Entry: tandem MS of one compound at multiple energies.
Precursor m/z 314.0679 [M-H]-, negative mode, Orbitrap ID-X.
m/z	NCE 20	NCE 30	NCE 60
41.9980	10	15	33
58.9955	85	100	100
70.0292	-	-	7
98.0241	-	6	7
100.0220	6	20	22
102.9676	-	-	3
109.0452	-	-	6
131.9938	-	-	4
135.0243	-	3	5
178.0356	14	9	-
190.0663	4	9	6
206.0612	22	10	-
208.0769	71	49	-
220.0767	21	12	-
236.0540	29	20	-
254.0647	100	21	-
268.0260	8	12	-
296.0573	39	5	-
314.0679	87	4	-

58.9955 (C2H3S-) becomes the base peak at high energy, while 254.0647 (C12H13FNO2S-) holds that role at low energy.
{"fragments": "296.0573 C14H15FNOS2-; 268.0260 C12H11FNOS2-; 254.0647 C12H13FNO2S-; 236.0540 C12H11FNOS-; 220.0767 C12H11FNO2-; 178.0356 C6H12NOS2-; 100.0220 C4H6NS-; 58.9955 C2H3S-", "formula": "C14H18FNO2S2", "smiles": "O=C(Cc1ccc(F)cc1)NCC1(O)CSCCSC1"}
